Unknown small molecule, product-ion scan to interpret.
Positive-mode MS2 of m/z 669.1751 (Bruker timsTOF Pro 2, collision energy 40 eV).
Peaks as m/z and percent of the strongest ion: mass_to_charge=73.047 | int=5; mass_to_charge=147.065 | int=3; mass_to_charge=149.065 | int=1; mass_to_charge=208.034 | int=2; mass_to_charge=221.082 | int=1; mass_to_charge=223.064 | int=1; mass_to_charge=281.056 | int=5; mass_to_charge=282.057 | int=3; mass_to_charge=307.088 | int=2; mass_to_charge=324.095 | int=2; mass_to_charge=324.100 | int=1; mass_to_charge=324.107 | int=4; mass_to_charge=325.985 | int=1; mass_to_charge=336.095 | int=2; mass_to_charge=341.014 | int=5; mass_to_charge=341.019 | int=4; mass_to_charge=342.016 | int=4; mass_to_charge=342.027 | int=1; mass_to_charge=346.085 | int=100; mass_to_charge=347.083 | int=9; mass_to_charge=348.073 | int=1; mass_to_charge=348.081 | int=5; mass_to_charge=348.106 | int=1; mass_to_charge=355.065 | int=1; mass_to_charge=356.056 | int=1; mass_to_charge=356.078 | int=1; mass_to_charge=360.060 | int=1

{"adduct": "[2M+Na]+", "formula": "C14H17N3O4S", "smiles": "CCc1ccc(S(=O)(=O)N(C)c2cnn(C)c2)cc1C(=O)O", "name": "2-ethyl-5-[methyl(1-methyl-1H-pyrazol-4-yl)sulfamoyl]benzoic acid"}
